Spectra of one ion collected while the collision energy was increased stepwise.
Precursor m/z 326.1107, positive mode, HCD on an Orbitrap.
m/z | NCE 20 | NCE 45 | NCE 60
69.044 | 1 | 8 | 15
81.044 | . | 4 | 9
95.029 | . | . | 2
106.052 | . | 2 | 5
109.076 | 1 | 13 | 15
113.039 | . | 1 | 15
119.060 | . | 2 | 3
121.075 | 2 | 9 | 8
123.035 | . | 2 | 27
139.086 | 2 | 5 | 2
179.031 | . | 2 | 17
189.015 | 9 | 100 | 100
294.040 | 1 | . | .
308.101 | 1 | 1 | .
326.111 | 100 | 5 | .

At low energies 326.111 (C15H15F3N3O2+) dominates the spectrum; 189.015 (C8H4F3O2+) does so at high energies.
Q: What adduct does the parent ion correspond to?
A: [M+H]+
Q: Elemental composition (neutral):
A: C15H14F3N3O2
Q: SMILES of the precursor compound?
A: O=C(c1cccc(OC(F)(F)F)c1)N1CC(Cn2ccnc2)C1
